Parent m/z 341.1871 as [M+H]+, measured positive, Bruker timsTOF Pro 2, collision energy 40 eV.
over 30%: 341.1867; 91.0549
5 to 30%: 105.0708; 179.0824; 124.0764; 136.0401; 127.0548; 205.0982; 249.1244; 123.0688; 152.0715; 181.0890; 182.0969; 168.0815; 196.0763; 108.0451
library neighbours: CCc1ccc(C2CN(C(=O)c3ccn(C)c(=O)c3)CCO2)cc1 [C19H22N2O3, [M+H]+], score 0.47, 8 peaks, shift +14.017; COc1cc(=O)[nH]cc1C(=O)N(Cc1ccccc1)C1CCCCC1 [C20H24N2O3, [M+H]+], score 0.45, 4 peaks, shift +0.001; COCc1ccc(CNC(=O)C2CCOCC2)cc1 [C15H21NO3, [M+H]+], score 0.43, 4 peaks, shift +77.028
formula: C20H24N2O3
precursor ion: C20H25N2O3+
fragments: 249.1244 C13H17N2O3+, 205.0982 C11H13N2O2+, 179.0824 C9H11N2O2+, 136.0401 C7H6NO2+, 127.0548 C10H7+, 124.0764 C7H10NO+, 105.0708 C8H9+, 91.0549 C7H7+
neutral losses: C7H8 (toluene) to 249.1244
diagnostic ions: 91.0549 = benzyl/tropylium
smiles: c1c(C(=O)N2CCC(COCc3ccccc3)C2)cc(C)nc1OC
